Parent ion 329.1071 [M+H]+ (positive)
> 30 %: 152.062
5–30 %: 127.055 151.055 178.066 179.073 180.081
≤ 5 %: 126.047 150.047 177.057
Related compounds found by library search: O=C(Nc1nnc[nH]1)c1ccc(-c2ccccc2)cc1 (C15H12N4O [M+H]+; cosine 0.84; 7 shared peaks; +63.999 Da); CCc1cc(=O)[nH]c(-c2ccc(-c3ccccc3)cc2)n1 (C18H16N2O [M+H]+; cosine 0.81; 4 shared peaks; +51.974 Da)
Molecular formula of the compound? C16H16N4O2S
Annotate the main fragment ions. 127.055 C10H7+
Precursor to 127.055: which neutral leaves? C6H10N4O2S
Functional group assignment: sulfonamide; benzene ring
Predicted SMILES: O=S(=O)(NCc1cn(-c2cccc3ccccc23)nn1)C1CC1
What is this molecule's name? N-{[1-(naphthalen-1-yl)-1H-1,2,3-triazol-4-yl]methyl}cyclopropanesulfonamide
Which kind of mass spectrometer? Bruker timsTOF Pro 2
Which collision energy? 60 eV
CCS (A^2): 178.7
